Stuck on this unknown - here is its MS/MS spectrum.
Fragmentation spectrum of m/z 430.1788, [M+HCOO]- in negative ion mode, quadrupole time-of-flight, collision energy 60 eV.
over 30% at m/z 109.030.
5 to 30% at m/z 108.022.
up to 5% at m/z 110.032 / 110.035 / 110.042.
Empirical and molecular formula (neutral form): C21H24FN3O3. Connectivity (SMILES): O=C(NCC1COc2ccccc2O1)NC1CCN(c2ccc(F)cc2)CC1.
